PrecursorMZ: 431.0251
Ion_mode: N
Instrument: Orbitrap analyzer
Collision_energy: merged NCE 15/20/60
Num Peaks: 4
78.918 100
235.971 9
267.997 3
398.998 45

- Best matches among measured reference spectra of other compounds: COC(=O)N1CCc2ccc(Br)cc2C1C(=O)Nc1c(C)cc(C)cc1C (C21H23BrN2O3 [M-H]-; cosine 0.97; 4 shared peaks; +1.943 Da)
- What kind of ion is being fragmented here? [M-H]-
- Exact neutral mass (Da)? 432.0321
- What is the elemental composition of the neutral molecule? C19H17BrN2O5
- Major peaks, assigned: 398.998 C18H12BrN2O4-; 267.997 C11H11BrNO2-; 235.971 C10H7BrNO-; 78.918 Br-
- Diagnostic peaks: 78.918 = bromide
- What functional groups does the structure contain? amide; methoxy; carbamate; benzene ring; aryl bromide
- Structure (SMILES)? O1COc2cc(NC(=O)C3c4cc(Br)ccc4CCN3C(=O)OC)ccc21
